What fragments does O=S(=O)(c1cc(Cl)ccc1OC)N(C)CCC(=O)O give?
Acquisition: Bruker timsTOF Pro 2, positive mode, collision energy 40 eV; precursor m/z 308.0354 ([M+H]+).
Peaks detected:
strong (>30%): 111.000 113.016 204.973 157.006 77.039
medium (5-30%): 129.011 141.011 139.007 125.987 93.034
weak (<5%): 75.024 94.042
CCS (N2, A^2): 159.4
